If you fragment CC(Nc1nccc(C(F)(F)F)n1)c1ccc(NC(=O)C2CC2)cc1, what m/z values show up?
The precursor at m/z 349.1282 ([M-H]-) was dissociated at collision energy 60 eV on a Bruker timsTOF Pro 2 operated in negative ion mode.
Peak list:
<peaks>
68.996,10 "CF3-"
69.000,3
92.026,100 "C4H2N3-"
118.067,9
162.029,73 "C5H3F3N3-"
265.069,6 "C12H8F3N4-"
</peaks>
Collision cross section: 191.9
